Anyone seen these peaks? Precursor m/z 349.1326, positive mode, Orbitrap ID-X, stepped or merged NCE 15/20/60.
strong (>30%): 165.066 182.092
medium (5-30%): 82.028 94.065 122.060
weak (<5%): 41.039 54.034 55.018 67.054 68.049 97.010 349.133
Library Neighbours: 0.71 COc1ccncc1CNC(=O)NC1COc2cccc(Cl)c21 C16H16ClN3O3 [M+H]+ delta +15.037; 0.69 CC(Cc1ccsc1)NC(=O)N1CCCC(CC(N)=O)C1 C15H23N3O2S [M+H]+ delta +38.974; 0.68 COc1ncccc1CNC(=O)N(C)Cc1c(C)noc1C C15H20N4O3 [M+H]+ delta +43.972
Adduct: [M+H]+
Neutral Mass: 348.1256
Formula: C16H20N4O3S
Fragments: 182.092 C8H12N3O2+; 165.066 C8H9N2O2+; 82.028 C4H4NO+
Smiles: CC(Cc1ccsc1)NC(=O)NCc1cn(C2CC2)c(=O)[nH]c1=O
